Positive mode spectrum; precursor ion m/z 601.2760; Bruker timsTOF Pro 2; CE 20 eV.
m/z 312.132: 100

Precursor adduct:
[2M+Na]+
Assigned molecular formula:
C15H19N3O3
